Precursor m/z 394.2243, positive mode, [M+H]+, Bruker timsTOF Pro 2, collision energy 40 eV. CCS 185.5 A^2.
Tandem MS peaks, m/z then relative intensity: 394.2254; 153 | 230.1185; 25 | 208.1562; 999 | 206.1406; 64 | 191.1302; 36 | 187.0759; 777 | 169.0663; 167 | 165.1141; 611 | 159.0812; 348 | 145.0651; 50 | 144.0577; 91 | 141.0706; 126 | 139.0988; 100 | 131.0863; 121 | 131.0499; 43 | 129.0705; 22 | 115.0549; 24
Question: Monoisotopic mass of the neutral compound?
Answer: 393.2165
Question: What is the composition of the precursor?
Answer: C22H28N5O2+
Question: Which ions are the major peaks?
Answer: 208.1562 C10H18N5+; 187.0759 C12H11O2+; 169.0663 C12H9O+; 165.1141 C8H13N4+; 159.0812 C11H11O+; 141.0706 C11H9+; 139.0988 C6H11N4+; 131.0863 C10H11+
Question: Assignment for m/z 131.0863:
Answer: C10H11+
Question: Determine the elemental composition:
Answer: C22H27N5O2
Question: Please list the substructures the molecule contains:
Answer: amide, aniline nitrogen, benzene ring, piperazine, pyrimidine
Question: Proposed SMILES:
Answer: CN(C)c1nccc(N2CCN(C(=O)C3CC34CCOc3ccccc34)CC2)n1
